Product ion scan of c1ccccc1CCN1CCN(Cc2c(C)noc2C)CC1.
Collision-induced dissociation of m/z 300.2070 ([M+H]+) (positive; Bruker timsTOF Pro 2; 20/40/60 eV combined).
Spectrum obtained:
68.0495 (50), 77.0388 (4), 79.0543 (4), 99.0920 (9), 103.0543 (4), 105.0701 (38), 110.0604 (100), 128.1073 (27), 189.1393 (37), 191.1551 (72), 300.2079 (88)
Ion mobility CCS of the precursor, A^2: 176.4
